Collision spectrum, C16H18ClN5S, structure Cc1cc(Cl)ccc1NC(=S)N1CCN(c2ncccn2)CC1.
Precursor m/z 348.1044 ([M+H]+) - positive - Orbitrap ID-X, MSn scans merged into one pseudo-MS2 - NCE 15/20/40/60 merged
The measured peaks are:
<peaks>
44.0495:10
58.9950:6
59.9902:11
80.0493:12
86.0058:26
95.0602:11
96.0442:8
96.0554:6
97.0395:32
106.0399:6
120.0555:5
122.0710:100
133.0633:11
148.0867:74
149.0820:12
164.0276:9
165.1133:67
183.9981:9
207.0698:81
348.1037:16
</peaks>
